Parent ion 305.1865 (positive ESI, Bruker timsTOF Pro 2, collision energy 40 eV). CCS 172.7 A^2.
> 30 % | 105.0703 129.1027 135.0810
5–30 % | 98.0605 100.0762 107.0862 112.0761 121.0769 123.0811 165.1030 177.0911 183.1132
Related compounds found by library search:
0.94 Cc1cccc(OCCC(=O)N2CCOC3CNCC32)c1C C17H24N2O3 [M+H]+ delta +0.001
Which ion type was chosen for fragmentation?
[M+H]+
Uncharged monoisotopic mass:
304.1787
Possible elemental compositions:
C17H24N2O3 (+1.7 ppm), C14H25FN2O4 (-2.0 ppm), C17H24F4 (-7.2 ppm), C15H23F3N2O (+9.8 ppm); 15 CHNOPSFCl formulas within 10 ppm
Give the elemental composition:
C17H24N2O3
Annotated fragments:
135.0810 C9H11O+, 129.1027 C6H13N2O+, 105.0703 C8H9+
Compute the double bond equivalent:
7
Substructures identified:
amide, secondary amine, benzene ring, morpholine, pyrrolidine
Annotated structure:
C12CNCC1OCCN2C(=O)CCOc1ccc(C)c(C)c1
